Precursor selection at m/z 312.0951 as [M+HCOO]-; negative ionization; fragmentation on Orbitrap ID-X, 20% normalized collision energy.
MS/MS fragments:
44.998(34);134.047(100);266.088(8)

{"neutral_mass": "267.0968", "candidate_formulas": "C10H13N5O4 (+0.5 ppm), C8H15F2N5OS (+1.3 ppm), C10H21NO3S2 (+2.3 ppm); 7 CHNOPSFCl formulas within 5 ppm", "formula": "C10H13N5O4", "rdbe": "7", "class": "Nucleosides, nucleotides, and analogues > Purine nucleosides", "groups": "alcohol, imidazole, pyrimidine", "smiles": "Nc1ncnc2c1ncn2C1OC(CO)C(O)C1O"}
